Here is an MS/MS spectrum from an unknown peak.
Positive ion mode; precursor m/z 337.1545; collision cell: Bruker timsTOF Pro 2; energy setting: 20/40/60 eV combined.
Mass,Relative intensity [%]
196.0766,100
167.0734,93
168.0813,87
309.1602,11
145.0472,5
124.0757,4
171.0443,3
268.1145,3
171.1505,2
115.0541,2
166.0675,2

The [M+H-NH3]+ assignment implies a neutral mass of 337.1545 + 16.0193 = 353.1738 Da.
Of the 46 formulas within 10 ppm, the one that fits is C20H23N3O3 (-0.5 ppm, RDBE 11).
Product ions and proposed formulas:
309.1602 C19H21N2O2+, loss of carbon monoxide (CO)
196.0766 C13H10NO+, loss of C7H11NO2
168.0813 C12H10N+, loss of C8H11NO3
167.0734 C12H9N+, loss of C8H12NO3
124.0757 C7H10NO+, loss of C13H11NO2
Hit: 2-(methoxymethyl)-1-[3-(phenylamino)benzoyl]pyrrolidine-2-carboxamide, C20H23N3O3, COCC1(C(N)=O)CCCN1C(=O)c1cccc(Nc2ccccc2)c1
